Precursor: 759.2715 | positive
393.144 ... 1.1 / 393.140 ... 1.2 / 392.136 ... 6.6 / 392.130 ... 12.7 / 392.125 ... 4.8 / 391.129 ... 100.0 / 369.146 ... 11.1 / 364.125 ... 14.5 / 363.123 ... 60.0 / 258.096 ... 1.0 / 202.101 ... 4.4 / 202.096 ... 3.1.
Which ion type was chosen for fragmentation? [2M+Na]+. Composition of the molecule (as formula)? C18H17FN6O2. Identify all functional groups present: amide; benzene ring; aryl fluoride. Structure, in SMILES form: Cc1ccccc1-c1nnn(CC(=O)NCC(=O)Nc2ccc(F)cc2)n1. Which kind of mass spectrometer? Bruker timsTOF Pro 2. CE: stepped 20/40/60 eV. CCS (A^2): 258.7.
